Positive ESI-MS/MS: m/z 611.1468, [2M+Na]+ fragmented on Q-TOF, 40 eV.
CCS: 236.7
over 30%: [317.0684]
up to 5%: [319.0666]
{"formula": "C12H14N4O3S"}
